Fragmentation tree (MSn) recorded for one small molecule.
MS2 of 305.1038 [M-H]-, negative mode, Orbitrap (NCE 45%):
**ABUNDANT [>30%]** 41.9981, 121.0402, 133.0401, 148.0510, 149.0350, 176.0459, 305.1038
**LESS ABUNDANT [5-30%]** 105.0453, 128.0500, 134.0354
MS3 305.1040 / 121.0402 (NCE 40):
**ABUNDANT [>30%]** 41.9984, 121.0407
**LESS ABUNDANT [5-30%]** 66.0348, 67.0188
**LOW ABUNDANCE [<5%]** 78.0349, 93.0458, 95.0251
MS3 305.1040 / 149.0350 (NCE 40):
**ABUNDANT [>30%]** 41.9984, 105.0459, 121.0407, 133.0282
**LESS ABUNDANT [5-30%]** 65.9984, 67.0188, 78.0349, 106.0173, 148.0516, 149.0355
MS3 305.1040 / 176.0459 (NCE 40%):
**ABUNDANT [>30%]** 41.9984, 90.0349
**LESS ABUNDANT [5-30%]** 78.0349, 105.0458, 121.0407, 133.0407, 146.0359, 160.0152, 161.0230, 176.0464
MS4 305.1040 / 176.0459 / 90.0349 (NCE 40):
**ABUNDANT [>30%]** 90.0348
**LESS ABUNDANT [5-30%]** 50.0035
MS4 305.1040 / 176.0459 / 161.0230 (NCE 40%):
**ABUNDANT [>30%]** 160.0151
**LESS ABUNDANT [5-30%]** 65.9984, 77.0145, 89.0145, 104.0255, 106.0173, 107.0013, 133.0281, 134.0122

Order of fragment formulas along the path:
C17H13N4O2-, minus C11H8N2O gives C6H5N2O-
C17H13N4O2-, minus C10H8N2 gives C7H5N2O2-
C17H13N4O2-, minus C9H7N gives C8H6N3O2-, minus CH3 gives C7H3N3O2-
FORMULA	C17H14N4O2
SMILES	O=C(c1cncc2ccccc12)N1CCc2c(nc[nH]c2=O)C1
